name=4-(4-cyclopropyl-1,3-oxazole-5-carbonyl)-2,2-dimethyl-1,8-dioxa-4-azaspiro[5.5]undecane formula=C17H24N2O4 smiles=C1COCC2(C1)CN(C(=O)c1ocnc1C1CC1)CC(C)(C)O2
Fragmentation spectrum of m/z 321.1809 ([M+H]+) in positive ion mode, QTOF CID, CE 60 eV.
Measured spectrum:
[67.054,6%],[69.070,6%],[77.039,35%],[78.034,14%],[79.054,43%],
[80.049,99%],[81.033,45%],[84.081,7%],[91.054,13%],[93.059,4%],
[94.065,13%],[97.065,76%],[106.066,4%],[108.045,100%],[109.028,14%],
[136.040,12%]
